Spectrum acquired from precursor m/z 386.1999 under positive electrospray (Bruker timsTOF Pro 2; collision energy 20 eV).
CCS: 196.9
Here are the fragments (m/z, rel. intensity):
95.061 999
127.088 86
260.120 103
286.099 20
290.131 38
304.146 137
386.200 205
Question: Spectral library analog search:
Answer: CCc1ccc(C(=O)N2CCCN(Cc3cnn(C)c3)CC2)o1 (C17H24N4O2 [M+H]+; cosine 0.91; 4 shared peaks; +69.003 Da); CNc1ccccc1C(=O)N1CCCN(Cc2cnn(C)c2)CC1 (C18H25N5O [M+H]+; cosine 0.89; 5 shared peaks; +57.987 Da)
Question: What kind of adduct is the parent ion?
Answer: [M+H]+
Question: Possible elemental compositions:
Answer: C20H33ClNO2P (-2.9 ppm), C20H24FN5O2 (+3.2 ppm), C16H29F2NO7 (+3.7 ppm); 58 CHNOPSFCl formulas within 10 ppm
Question: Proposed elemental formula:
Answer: C20H24FN5O2
Question: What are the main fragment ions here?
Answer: 304.146 C16H19FN3O2+; 260.120 C14H15FN3O+; 127.088 C6H11N2O+
Question: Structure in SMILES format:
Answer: COc1ccc(F)c2[nH]c(C(=O)N3CCCN(Cc4cnn(C)c4)CC3)cc12
Question: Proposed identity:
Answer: 7-fluoro-4-methoxy-2-{4-[(1-methyl-1H-pyrazol-4-yl)methyl]-1,4-diazepane-1-carbonyl}-1H-indole
